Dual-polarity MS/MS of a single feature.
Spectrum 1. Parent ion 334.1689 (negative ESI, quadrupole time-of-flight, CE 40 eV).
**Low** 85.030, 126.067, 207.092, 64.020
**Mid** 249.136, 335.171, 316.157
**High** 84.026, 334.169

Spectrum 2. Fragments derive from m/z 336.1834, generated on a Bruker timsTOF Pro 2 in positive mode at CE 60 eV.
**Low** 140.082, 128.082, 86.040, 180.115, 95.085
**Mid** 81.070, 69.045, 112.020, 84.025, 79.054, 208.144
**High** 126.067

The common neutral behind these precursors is 335.1762 from 334.1689 as [M-H]-; 335.1761 from 336.1834 as [M+H]+.
Formula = C16H22FN5O2
Fragments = from the [M-H]- precursor, 316.157 C16H19FN5O-, 249.136 C12H17N4O2-, 126.067 C5H8N3O-, 84.026 C4H3FN-
Smiles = Cn1nc(CC2CCCCC2NC(=O)c2cc(F)c[nH]2)n(C)c1=O
